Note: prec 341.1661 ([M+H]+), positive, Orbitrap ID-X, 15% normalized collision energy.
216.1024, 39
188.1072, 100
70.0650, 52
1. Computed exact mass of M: 340.1587
2. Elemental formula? C20H21FN2O2
3. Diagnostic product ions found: 70.0650 = pyrrolinium (proline/pyrrolidine immonium)
4. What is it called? N-(5-fluoro-2-methylphenyl)-1-(2-phenylacetyl)pyrrolidine-2-carboxamide
5. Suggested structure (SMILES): Cc1ccc(F)cc1NC(=O)C1CCCN1C(=O)Cc1ccccc1
